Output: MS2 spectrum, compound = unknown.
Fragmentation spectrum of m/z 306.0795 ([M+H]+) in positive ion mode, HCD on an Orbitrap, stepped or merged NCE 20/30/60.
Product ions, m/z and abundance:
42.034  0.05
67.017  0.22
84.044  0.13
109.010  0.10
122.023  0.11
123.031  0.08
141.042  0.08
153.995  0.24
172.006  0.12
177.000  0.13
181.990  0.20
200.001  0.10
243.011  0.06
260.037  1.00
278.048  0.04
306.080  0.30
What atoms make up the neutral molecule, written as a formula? C15H15NO4S
Predicted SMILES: CCOC(=O)c1c(C)[nH]c(=O)c(Sc2ccccc2)c1O
